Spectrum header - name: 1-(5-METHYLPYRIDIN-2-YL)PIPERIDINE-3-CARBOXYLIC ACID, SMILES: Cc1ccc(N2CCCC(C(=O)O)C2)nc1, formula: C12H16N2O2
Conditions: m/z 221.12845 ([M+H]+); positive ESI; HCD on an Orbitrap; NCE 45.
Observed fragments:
```text
[67.05404,4],
[94.06501,3],
[109.07594,2],
[110.05997,14],
[121.07598,23],
[133.07605,4],
[135.09167,24],
[147.09169,40],
[173.10752,2],
[175.12317,100],
[185.10757,7],
[203.11813,17],
[221.12876,2]
```
